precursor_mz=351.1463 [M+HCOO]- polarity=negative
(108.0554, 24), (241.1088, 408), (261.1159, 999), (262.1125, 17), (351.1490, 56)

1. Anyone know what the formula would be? C15H19FN4O2
2. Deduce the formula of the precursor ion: C16H20FN4O4-
3. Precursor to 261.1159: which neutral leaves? C3H6O3
4. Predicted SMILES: CC(O)C(NC(=O)NCc1cnn(C)c1)c1ccccc1F
5. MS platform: Bruker timsTOF Pro 2
6. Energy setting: 20 eV
7. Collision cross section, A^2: 183.5
